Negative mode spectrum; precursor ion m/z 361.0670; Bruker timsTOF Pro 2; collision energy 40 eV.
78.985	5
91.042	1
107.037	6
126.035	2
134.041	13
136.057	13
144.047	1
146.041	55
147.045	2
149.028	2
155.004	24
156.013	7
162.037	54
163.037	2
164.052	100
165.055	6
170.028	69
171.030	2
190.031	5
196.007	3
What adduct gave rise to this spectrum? [M-H]-. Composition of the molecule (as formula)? C17H15FN2O4S. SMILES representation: c1ccc(NC(=O)C2CC(=O)Nc3cc(F)ccc32)c(S(C)(=O)=O)c1.
